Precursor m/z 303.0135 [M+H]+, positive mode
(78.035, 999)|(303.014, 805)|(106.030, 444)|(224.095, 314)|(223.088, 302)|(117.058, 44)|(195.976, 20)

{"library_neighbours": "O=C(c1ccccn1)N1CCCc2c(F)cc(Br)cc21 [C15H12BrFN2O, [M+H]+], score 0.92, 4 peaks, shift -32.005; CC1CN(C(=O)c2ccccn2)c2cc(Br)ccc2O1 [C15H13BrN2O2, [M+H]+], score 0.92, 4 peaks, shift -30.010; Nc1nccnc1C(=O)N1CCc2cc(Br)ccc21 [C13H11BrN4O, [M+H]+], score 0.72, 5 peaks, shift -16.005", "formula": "C14H11BrN2O", "precursor_ion": "C14H12BrN2O+", "fragments": "224.095 C14H12N2O+; 223.088 C14H11N2O+; 117.058 C8H7N+; 106.030 C6H4NO+; 78.035 C5H4N+", "smiles": "O=C(c1ccccn1)N1CCc2ccc(Br)cc21", "instrument": "Bruker timsTOF Pro 2", "collision_energy": "stepped 20/40/60 eV", "ccs": "160.0"}
